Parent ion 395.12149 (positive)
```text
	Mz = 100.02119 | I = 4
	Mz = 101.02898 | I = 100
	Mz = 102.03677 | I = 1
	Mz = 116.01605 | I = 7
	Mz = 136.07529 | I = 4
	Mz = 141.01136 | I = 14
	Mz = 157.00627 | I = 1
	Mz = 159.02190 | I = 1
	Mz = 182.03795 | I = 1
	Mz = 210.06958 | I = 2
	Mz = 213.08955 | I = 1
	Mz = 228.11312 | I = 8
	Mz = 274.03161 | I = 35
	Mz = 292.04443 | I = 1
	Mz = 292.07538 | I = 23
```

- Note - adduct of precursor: [M+H]+
- Assigned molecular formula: C17H22N4O3S2
- Which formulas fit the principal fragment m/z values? 292.07538 C13H14N3O3S+, 274.03161 C9H12N3O3S2+, 101.02898 C4H7NS+
- Can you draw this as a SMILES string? Cc1cc(C)cc(NC(=O)c2cn(C)nc2S(=O)(=O)N2CCSCC2)c1
- Compound: N-(3,5-DIMETHYLPHENYL)-1-METHYL-3-(THIOMORPHOLINE-4-SULFONYL)-1H-PYRAZOLE-4-CARBOXAMIDE
- Which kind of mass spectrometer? Orbitrap ID-X
- Energy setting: 30% (normalized)
